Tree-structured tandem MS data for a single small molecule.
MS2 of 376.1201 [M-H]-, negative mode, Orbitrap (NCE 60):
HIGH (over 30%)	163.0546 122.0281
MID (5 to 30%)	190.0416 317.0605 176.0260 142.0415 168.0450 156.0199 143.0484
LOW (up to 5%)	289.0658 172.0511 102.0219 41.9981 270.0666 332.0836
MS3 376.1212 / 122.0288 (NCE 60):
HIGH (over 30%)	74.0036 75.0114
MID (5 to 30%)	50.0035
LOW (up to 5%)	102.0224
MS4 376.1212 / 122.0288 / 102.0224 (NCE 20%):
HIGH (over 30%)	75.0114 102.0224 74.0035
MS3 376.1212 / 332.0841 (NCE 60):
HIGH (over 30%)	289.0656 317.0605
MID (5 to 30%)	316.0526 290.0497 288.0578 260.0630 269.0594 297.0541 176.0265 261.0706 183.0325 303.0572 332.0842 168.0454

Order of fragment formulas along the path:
C20H15FN5O2-, minus CH4N2 gives C19H11FN3O2-
From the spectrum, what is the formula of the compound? C20H16FN5O2. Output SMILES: COc1ccc(C(=O)Nc2ccc(F)c(-n3nnnc3C)c2)c2ccccc12.
